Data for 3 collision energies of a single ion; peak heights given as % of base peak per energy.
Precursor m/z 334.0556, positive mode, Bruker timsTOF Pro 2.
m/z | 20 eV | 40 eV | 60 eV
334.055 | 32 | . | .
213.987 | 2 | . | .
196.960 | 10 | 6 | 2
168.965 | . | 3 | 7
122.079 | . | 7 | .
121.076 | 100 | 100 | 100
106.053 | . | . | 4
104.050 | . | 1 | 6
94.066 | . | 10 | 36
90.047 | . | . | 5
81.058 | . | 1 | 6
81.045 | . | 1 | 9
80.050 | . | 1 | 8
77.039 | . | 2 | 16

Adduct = [M+H]+
Formula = C15H16BrN3O
Smiles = Cc1cc(Br)cc(C(=O)NC2CCc3cn[nH]c3C2)c1
Name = 3-bromo-5-methyl-N-(4,5,6,7-tetrahydro-1H-indazol-6-yl)benzamide
